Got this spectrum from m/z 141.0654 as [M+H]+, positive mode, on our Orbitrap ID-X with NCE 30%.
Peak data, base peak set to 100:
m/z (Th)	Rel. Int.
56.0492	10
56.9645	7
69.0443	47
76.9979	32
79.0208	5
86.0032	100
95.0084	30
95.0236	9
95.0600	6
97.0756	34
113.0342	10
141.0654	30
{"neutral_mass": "140.0586", "precursor_ion": "C6H9N2O2+", "fragments": "113.0342 C4H5N2O2+; 97.0756 C5H9N2+; 95.0600 C5H7N2+; 95.0236 C4H3N2O+; 69.0443 C3H5N2+", "formula": "C6H8N2O2", "smiles": "OC(=O)c1cn[nH]c1CC"}
